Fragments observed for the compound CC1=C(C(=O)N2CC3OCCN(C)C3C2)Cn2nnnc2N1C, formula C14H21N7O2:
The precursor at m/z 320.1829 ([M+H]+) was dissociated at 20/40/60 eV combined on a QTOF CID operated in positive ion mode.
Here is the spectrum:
LARGE (30-100%): 150.067, 178.073, 320.184, 143.118, 112.076 | MEDIUM (5-30%): 122.072, 123.058, 125.072, 169.098, 250.156, 155.118, 97.077
Ion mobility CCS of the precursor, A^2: 184.2
